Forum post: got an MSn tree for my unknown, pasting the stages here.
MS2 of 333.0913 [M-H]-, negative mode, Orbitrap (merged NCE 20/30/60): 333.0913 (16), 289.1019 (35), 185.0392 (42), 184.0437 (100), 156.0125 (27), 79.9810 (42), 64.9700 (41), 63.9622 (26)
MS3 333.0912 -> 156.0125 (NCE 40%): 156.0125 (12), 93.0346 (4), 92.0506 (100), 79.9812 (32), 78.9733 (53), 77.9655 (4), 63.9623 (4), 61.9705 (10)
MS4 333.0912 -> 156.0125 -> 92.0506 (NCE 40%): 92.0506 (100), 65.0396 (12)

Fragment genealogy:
C16H17N2O4S- -(C10H11NO2)-> C6H6NO2S- -(O2S)-> C6H6N-
FORMULA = C16H18N2O4S
SMILES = CCc1ccc(S(=O)(=O)NC(C)c2cccnc2)cc1C(=O)O
